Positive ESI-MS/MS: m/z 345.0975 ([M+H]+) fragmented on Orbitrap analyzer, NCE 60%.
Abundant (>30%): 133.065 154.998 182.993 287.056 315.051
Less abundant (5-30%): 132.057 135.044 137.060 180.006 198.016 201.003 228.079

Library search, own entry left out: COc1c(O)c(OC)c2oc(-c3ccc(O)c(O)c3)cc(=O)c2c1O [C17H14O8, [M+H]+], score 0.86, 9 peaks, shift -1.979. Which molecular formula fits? C18H16O7. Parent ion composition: C18H17O7+. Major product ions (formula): 315.051 C16H11O7+, 287.056 C15H11O6+. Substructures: phenol, methoxy, benzene ring. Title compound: Nevadensin. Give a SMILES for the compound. COc1ccc(-c2cc(=O)c3c(O)c(OC)c(O)c(OC)c3o2)cc1. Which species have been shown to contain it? Mentha x piperita, Limnophila geoffrayi, Ocimum americanum, Helianthus annuus and 26 more.
